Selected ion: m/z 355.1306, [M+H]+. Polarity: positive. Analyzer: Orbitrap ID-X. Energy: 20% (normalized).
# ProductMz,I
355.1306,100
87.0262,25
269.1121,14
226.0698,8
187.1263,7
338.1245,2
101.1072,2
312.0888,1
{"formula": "C17H23FN2OS2", "rdbe": "7", "smiles": "O=C(CSc1ccc(F)cc1)N1CCCN(C2CCSC2)CC1"}
